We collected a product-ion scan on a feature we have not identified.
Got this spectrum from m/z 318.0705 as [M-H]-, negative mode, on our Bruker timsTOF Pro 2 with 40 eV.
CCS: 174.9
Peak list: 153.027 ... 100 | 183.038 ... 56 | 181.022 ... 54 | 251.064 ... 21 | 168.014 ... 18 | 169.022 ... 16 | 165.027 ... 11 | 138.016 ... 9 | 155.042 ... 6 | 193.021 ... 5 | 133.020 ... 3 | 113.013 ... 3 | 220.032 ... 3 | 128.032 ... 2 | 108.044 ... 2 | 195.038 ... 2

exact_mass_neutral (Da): 319.0768
Major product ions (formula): 183.038 C8H5F2N2O-; 181.022 C8H3F2N2O-; 153.027 C7H3F2N2-
Precursor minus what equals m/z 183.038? C7H5NO2
Molecular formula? C15H11F2N3O3
Substructure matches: amide; lactam; benzene ring; aryl fluoride
Structure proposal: O=C1CN(C(=O)c2ncoc2C2CC2)c2cc(F)c(F)cc2N1
